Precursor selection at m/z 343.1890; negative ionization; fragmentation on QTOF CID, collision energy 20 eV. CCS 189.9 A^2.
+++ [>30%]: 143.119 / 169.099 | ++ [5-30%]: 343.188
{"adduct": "[M-H]-", "neutral_mass": "344.1961", "formula": "C17H24N6O2", "rdbe": "9", "groups": "amide, urea, pyridine, pyrazole", "smiles": "CC(NC(=O)Nc1cnn(Cc2ccccn2)c1)C(=O)NC(C)(C)C"}
